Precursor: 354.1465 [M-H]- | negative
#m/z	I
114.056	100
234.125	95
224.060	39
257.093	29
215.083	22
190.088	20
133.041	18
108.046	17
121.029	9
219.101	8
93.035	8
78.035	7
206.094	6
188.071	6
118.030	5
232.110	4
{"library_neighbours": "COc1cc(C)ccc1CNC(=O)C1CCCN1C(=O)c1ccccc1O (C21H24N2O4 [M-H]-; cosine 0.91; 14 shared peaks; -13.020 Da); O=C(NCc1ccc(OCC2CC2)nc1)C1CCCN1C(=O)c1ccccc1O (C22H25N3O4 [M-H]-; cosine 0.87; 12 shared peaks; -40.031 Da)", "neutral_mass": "355.1532", "formula": "C19H21N3O4", "rdbe": "11", "name": "1-(2-hydroxybenzoyl)-N-[(2-methoxypyridin-3-yl)methyl]pyrrolidine-2-carboxamide", "smiles": "C1CCC(C(=O)NCc2cccnc2OC)N1C(=O)c1ccccc1O", "instrument": "Bruker timsTOF Pro 2", "collision_energy": "40 eV", "ccs": "186.2"}
